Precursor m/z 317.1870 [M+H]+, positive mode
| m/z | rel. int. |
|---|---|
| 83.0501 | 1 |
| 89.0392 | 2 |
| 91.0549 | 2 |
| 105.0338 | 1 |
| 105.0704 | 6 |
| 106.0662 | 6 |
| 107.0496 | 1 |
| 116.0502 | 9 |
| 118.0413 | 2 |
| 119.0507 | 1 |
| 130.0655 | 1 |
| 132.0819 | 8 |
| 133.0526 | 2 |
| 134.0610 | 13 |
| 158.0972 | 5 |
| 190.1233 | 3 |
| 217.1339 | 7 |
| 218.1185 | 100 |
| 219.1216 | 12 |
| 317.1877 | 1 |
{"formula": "C18H24N2O3", "precursor_ion": "C18H25N2O3+", "diagnostic_ions": "91.0549 = benzyl/tropylium", "groups": "amide, benzene ring, morpholine", "name": "2,2-dimethyl-N-[(4-{3-oxa-6-azabicyclo[3.1.1]heptane-6-carbonyl}phenyl)methyl]propanamide", "smiles": "C1OCC2CC1N2C(=O)c1ccc(CNC(=O)C(C)(C)C)cc1", "instrument": "Bruker timsTOF Pro 2", "collision_energy": "40 eV", "ccs": "185.4"}
